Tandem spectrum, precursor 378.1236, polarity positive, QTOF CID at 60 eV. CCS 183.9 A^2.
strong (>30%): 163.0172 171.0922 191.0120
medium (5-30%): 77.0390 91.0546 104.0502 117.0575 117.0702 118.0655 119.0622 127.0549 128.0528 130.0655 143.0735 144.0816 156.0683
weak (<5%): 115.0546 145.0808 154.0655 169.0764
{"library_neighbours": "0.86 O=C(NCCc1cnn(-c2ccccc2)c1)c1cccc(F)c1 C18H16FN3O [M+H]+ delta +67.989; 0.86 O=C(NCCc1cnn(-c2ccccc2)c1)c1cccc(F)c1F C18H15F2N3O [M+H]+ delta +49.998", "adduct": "[M+H]+", "neutral_mass": "377.1151", "candidate_formulas": "C19H15F4N3O (+3.2 ppm), C16H19F4N3OS (-5.8 ppm), C14H24ClF3NO3P (+7.6 ppm), C11H23ClF2N5O3P (-8.5 ppm); 116 CHNOPSFCl formulas within 10 ppm", "formula": "C19H15F4N3O", "precursor_ion": "C19H16F4N3O+", "fragments": "191.0120 C8H3F4O+; 171.0922 C11H11N2+; 163.0172 C7H3F4+; 156.0683 C10H8N2+; 77.0390 C6H5+", "smiles": "O=C(NCCc1ccn(-c2ccccc2)n1)c1cccc(C(F)(F)F)c1F"}
